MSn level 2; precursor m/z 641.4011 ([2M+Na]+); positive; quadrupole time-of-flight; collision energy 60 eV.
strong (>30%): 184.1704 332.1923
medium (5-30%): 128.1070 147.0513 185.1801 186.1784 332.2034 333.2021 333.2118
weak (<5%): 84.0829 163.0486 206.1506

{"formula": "C16H27N3O3", "smiles": "Cc1cc(NC(=O)C(C)N2CCC(OCC(C)C)CC2)no1"}
